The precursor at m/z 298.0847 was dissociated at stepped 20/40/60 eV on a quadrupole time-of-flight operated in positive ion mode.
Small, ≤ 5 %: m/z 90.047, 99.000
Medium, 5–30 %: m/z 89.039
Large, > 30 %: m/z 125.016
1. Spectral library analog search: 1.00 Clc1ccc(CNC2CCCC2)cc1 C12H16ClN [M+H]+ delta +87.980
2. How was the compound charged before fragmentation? [M+H]+
3. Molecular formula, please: C14H16ClNO4
4. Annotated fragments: 125.016 C7H6Cl+, 89.039 C7H5+
5. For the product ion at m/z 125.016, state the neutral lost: C7H11NO4
6. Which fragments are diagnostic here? 125.016 = chlorobenzyl
7. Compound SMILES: O=C(O)C1CCCN1C(=O)COCc1ccccc1Cl
